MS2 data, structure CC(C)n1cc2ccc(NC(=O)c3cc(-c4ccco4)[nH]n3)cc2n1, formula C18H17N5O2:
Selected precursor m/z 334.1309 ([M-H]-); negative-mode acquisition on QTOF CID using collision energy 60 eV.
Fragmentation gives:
x = [65.0167, 66.0343, 89.0133, 92.0145, 105.0459, 131.0484, 133.0398, 158.0359]
i = [0.09, 0.02, 0.03, 1.00, 0.28, 0.02, 0.10, 0.40]
annotation = ["", "", "", "", "C6H5N2-", "", "C7H5N2O-", "C8H4N3O-"]
